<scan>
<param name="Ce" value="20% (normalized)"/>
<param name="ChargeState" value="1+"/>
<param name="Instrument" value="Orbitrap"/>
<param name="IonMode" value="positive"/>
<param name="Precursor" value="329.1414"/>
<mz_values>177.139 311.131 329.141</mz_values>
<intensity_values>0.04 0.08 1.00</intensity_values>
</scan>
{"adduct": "[M+H]+", "candidate_formulas": "C14H26F2O2S2 (-0.3 ppm), C19H21ClN2O (-0.4 ppm), C14H18F2N4O3 (-1.7 ppm), C12H18ClFN8 (+4.3 ppm); 23 CHNOPSFCl formulas within 5 ppm", "formula": "C19H21ClN2O", "fragments": "311.131 C19H20ClN2+, 177.139 C11H17N2+", "smiles": "O=C(Cc1ccc(Cl)cc1)Nc1ccccc1N1CCCCC1"}
